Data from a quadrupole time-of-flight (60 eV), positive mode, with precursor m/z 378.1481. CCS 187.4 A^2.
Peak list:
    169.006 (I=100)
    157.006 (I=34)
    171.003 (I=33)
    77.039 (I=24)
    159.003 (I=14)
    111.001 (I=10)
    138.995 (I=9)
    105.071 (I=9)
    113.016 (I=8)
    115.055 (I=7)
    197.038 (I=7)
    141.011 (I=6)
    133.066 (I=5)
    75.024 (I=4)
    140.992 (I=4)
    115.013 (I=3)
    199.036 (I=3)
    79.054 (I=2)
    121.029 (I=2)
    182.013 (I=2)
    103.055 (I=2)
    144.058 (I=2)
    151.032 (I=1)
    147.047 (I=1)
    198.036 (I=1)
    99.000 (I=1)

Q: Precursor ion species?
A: [M+H]+
Q: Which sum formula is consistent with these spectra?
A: C20H24ClNO4
Q: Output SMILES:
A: COc1ccc(CCNCc2cc(Cl)c3c(c2)OCCCO3)cc1OC
